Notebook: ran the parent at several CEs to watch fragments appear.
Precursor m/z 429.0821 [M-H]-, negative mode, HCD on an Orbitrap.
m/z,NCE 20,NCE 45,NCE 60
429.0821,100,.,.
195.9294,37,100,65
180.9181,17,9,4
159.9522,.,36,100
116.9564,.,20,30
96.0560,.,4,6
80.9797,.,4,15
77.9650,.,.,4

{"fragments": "195.9294 C4H3ClNO2S2-, 180.9181 C4H2ClO2S2-", "formula": "C17H23ClN4O3S2", "smiles": "Cc1cc(NC(=O)C2CCN(S(=O)(=O)c3ccc(Cl)s3)CC2)n(C(C)C)n1"}
